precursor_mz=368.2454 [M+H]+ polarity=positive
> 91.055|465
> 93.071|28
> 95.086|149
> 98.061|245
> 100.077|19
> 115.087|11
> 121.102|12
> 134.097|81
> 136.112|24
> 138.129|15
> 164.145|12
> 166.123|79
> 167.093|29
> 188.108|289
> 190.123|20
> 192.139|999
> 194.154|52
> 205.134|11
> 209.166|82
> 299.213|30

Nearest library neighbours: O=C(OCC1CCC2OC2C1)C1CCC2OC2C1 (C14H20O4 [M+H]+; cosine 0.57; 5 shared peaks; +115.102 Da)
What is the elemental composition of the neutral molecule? C21H29N5O
Can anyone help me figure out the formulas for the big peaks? 192.139 C12H18NO+, 188.108 C12H14NO+, 98.061 C5H8NO+, 95.086 C7H11+, 91.055 C7H7+
Degree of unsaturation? 10
Which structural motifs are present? amide; tertiary amine; benzene ring; piperazine
What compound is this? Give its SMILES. O=C(CCn1ccnn1)N1CCN(Cc2ccccc2)C2(CCCCC2)C1
Instrument: Bruker timsTOF Pro 2
CE: 40 eV
CCS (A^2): 183.4
